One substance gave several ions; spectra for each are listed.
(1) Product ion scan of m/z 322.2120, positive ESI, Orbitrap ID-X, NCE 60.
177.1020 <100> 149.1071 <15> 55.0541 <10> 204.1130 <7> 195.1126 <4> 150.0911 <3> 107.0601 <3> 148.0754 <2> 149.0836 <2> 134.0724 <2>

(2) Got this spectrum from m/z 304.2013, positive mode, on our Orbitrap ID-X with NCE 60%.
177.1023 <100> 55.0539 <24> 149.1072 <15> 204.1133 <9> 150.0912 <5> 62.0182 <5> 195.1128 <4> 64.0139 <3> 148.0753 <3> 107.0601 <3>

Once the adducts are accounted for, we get 321.2047 from 322.2120 as [M+H]+; 321.2046 from 304.2013 as [M+H-H2O]+.
Question: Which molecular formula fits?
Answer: C17H27N3O3
Question: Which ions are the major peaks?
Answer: from the [M+H-H2O]+ precursor, 204.1133 C11H14N3O+, 177.1023 C10H13N2O+, 149.1072 C9H13N2+, 55.0539 C4H7+
Question: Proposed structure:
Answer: CCC(C)C(CO)NC(=O)Cn1nc2c(cc1=O)CCCCC2
